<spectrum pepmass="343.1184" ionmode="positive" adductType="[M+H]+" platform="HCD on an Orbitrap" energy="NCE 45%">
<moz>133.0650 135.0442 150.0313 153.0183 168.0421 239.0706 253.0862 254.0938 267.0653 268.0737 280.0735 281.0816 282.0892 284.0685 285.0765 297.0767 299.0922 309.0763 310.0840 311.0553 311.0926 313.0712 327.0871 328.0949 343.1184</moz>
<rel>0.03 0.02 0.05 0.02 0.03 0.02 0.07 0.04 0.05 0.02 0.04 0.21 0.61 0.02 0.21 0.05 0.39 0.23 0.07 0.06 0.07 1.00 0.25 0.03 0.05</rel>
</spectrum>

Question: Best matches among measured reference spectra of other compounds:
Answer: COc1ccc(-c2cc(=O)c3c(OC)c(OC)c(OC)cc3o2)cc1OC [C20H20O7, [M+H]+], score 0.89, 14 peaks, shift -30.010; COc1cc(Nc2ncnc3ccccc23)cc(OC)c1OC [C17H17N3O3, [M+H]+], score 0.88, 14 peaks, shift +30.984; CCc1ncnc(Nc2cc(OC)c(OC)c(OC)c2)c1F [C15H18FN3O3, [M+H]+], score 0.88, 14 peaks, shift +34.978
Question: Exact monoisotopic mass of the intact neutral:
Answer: 342.1103
Question: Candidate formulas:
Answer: C19H18O6 (+2.3 ppm), C13H19FN6S2 (+4.3 ppm), C13H20F2O8 (-4.4 ppm); 40 CHNOPSFCl formulas within 5 ppm
Question: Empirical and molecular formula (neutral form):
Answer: C19H18O6
Question: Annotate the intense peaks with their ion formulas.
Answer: 327.0871 C18H15O6+, 313.0712 C17H13O6+, 310.0840 C18H14O5+, 309.0763 C18H13O5+, 299.0922 C17H15O5+, 285.0765 C16H13O5+, 282.0892 C17H14O4+, 281.0816 C17H13O4+
Question: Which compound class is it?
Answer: Phenylpropanoids and polyketides > Flavonoids > O-methylated flavonoids
Question: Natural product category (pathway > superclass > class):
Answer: Shikimates and Phenylpropanoids / Flavonoids / Flavones
Question: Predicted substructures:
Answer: methoxy; benzene ring
Question: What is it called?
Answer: Scutellarein tetramethyl ether
Question: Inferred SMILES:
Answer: COc1ccc(-c2cc(=O)c3c(OC)c(OC)c(OC)cc3o2)cc1
Question: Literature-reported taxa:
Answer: Orthosiphon grandiflorus, Orthosiphon aristatus, Citrus reticulata, Citrus deliciosa and others
